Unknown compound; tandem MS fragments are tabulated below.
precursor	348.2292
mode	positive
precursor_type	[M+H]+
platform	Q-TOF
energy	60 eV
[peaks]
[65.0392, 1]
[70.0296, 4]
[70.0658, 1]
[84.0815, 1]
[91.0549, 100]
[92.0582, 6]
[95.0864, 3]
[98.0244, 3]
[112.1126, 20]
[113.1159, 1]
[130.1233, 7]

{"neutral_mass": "347.2209", "precursor_ion": "C19H30N3O3+", "fragments": "130.1233 C7H16NO+, 112.1126 C7H14N+, 91.0549 C7H7+, 70.0296 C3H4NO+", "diagnostic_ions": "91.0549 = benzyl/tropylium", "formula": "C19H29N3O3", "rdbe": "7", "groups": "amide, urea, benzene ring, morpholine", "smiles": "CC1CN(C(=O)CCNC(=O)N(C)Cc2ccccc2)CC(C)(C)O1"}
